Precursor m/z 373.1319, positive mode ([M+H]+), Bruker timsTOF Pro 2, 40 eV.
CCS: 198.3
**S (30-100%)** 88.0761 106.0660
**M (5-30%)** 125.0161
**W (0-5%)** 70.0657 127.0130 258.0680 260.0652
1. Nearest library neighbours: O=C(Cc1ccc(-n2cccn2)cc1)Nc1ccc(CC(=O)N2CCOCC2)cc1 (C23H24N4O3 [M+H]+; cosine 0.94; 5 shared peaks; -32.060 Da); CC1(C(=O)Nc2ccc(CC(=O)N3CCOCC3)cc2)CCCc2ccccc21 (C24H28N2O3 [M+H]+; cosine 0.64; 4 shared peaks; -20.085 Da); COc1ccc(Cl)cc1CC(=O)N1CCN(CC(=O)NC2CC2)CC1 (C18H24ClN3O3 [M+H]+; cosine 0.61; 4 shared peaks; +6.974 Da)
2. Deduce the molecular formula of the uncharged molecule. C20H21ClN2O3
3. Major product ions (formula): 258.0680 C15H13ClNO+, 125.0161 C7H6Cl+, 106.0660 C7H8N+, 88.0761 C4H10NO+
4. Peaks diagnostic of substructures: 125.0161 = chlorobenzyl
5. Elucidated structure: O=C(Cc1ccccc1Cl)Nc1ccc(CC(=O)N2CCOCC2)cc1
